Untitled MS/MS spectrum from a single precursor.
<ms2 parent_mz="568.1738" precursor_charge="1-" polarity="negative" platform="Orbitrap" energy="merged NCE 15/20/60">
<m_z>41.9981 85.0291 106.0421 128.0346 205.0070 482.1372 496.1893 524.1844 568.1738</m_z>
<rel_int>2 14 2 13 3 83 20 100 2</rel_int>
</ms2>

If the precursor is [M-H]-, then M = 568.1738 + 1.0073 = 569.1811 Da.
Considering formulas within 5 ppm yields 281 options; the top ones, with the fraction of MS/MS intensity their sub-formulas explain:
C19H30F2N7O9P 0.0 ppm, 100%
C22H36ClN3O10S +0.1 ppm, 100%
C20H30ClF2N7O8 -0.3 ppm, 100%
C29H32NO9P -0.7 ppm, 100%
C28H31N3O8S -3.7 ppm, 100%
Candidates C28H31N3O8S and C29H32NO9P share identical fragment coverage; final call C28H31N3O8S (-3.7 ppm, RDBE 15).
The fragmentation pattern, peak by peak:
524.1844 C27H30N3O6S-, loss of carbon dioxide (CO2)
496.1893 C26H30N3O5S-, loss of C2O3
85.0291 C4H5O2-, loss of C24H25N3O6S
Possible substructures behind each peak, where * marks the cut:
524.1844 *C(C)(C)n1c(=O)c2c(C)c(-c3ncco3)sc2n(CC(OC2CCOCC2)c2ccccc2OC)c1=O
496.1893 *c1ccccc1C(Cn1c(=O)n(C(*)(C)C)c(=O)c2c(C)c(-c3ncco3)sc21)OC1CCOCC1
85.0291 *C(C)(C)C(=O)O
Structure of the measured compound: Firsocostat, C28H31N3O8S, COc1ccccc1C(Cn1c(=O)n(C(C)(C)C(=O)O)c(=O)c2c(C)c(-c3ncco3)sc21)OC1CCOCC1.
